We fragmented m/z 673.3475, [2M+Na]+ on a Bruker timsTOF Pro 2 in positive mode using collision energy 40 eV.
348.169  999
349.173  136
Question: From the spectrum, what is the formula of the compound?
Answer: C19H23N3O2
Question: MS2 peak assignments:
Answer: 348.169 C19H23N3NaO2+
